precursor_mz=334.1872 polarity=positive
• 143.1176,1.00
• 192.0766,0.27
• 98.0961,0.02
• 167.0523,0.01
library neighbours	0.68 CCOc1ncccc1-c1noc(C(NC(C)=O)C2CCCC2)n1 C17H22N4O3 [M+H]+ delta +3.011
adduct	[M+H]+
candidate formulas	C16H23N5O3 (-0.5 ppm), C13H27ClF3N3O (+1.3 ppm), C12H27F3N3O2P (+1.9 ppm), C11H24ClN9O (+2.1 ppm), C11H26F3N5OS (-3.3 ppm); 13 CHNOPSFCl formulas within 5 ppm
formula	C16H23N5O3
smiles	CCN1CCCC(NC(=O)Nc2ccc(C(=O)N(C)C)cn2)C1=O
instrument	Orbitrap ID-X
collision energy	NCE 20%
